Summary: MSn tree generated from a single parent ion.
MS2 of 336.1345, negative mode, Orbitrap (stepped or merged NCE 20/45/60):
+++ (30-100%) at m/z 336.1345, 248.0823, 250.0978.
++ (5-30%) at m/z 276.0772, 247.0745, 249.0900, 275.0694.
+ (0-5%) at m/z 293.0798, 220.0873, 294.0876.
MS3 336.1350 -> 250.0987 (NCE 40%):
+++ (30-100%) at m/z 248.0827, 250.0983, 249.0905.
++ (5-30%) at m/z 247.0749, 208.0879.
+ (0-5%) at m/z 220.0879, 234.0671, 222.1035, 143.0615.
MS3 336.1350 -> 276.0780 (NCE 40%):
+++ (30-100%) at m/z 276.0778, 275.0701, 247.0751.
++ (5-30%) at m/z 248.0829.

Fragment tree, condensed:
C19H18N3O3- -(C4H6O2)-> C15H12N3O-
C19H18N3O3- -(C3H8O)-> C16H10N3O2-
1. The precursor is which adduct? [M-H]-
2. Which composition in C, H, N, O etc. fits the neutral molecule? C19H19N3O3
3. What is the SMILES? c1cc(C)nc2ncc(C(=O)OC(C)C)c(Nc3ccc(O)cc3)c12
4. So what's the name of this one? PROPAN-2-YL 4-[(4-HYDROXYPHENYL)AMINO]-7-METHYL-1,8-NAPHTHYRIDINE-3-CARBOXYLATE
